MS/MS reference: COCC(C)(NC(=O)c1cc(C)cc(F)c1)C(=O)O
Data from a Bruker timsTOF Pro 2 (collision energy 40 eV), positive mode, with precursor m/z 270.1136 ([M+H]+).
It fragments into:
#mass;I(rel) (%);assignment
83.0296;9;
88.0761;3;C4H10NO+
109.0450;100;C7H6F+
136.0561;10;C8H7FN+
137.0400;91;C8H6FO+
149.0644;3;C9H8FN+
164.0872;13;C10H11FN+
192.0825;4;C11H11FNO+
